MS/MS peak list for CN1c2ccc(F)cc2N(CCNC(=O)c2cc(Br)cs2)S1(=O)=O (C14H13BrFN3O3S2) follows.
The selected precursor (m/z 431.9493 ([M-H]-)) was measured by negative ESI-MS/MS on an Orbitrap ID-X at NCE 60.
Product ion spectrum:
s (> 30 %) at m/z 201.0129, 185.9894, 135.0356.
m (5–30 %) at m/z 122.0278, 117.0452, 91.0295.
w (≤ 5 %) at m/z 137.0511, 102.0218.
